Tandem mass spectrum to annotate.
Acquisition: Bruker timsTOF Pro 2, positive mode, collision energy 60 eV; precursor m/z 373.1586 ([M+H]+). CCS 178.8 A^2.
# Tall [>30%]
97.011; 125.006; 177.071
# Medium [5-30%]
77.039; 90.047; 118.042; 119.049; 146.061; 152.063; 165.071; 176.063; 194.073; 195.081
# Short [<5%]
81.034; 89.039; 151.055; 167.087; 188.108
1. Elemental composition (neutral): C20H24N2O3S
2. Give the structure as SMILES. CNCC1CCN(C(=O)c2ccccc2CS(=O)(=O)c2ccccc2)C1
